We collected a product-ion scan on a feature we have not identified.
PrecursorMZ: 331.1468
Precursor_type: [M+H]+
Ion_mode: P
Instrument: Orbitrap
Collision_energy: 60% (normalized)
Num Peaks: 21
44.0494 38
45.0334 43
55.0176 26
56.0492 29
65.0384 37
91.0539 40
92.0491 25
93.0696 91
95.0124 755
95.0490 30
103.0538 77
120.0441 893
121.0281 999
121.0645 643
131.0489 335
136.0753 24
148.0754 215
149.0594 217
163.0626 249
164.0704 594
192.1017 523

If [M+H]+ is correct, the neutral compound is 331.1468 - 1.0073 = 330.1395 Da.
Elemental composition C18H22N2O2S (-2.0 ppm, RDBE 9), picked from 30 formulas within 5 ppm.
Peak-by-peak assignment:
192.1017 C11H14NO2+, loss of C7H9NS
164.0704 C9H10NO2+, loss of C9H13NS
163.0626 C9H9NO2+, loss of C9H14NS
131.0489 C9H7O+, loss of C9H16N2OS
121.0645 C8H9O+, loss of C10H14N2OS
121.0281 C7H5O2+, loss of C11H18N2S
120.0441 C7H6NO+, loss of C11H17NOS
Interpreted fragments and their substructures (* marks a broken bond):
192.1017 *CCNC(=O)c1ccccc1OCC
164.0704 *NC(=O)c1ccccc1OCC
163.0626 *NC(=O)c1ccccc1OCC
121.0645 *c1ccccc1OCC
The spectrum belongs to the C18H22N2O2S compound CCOc1ccccc1C(=O)NCCN1CCc2sccc2C1.
